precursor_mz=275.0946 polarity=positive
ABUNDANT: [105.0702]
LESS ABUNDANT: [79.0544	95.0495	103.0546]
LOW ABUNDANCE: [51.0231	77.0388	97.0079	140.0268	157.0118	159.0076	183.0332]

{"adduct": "[M+H]+", "formula": "C15H15ClN2O", "precursor_ion": "C15H16ClN2O+", "fragments": "105.0702 C8H9+; 103.0546 C8H7+; 79.0544 C6H7+", "smiles": "Cc1ccccc1CNc1cc(C(N)=O)ccc1Cl", "instrument": "Orbitrap ID-X", "collision_energy": "NCE 60"}
